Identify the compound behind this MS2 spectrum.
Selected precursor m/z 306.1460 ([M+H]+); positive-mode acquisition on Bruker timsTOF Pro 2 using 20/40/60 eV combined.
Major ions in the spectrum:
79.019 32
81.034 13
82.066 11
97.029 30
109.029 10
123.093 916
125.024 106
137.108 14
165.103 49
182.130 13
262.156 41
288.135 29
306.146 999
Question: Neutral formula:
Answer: C15H19N3O4
Question: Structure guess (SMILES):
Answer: Cc1nn(C)c(C)c1CCC(=O)NCc1ccc(C(=O)O)o1
